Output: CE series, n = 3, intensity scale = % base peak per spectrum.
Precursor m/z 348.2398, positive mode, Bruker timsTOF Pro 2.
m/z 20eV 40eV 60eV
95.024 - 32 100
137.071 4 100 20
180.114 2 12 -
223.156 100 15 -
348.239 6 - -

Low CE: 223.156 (C11H19N4O+) most intense. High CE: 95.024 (C4H3N2O+) most intense.
Q: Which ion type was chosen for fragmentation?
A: [M+H]+
Q: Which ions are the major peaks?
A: 223.156 C11H19N4O+, 180.114 C9H14N3O+, 137.071 C7H9N2O+, 95.024 C4H3N2O+
Q: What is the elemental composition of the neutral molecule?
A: C18H29N5O2
Q: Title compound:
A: N-cyclohexyl-4-[1-(propan-2-yl)-1H-pyrazole-3-carbonyl]piperazine-1-carboxamide
Q: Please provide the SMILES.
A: CC(C)n1ccc(C(=O)N2CCN(C(=O)NC3CCCCC3)CC2)n1
